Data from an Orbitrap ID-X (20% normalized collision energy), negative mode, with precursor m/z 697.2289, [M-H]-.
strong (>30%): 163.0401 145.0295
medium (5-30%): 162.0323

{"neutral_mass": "698.2363", "formula": "C39H38O12", "fragments": "163.0401 C9H7O3-; 162.0323 C9H6O3-; 145.0295 C9H5O2-", "diagnostic_ions": "163.0401 = coumarate", "rdbe": "21", "groups": "ester; phenol; alcohol; methoxy; benzene ring", "smiles": "COc1cc(C(O)C(COC(=O)C=Cc2ccc(O)cc2)Oc2c(OC)cc(C=CCOC(=O)C=Cc3ccc(O)cc3)cc2OC)ccc1O", "name": "Dadahol A"}
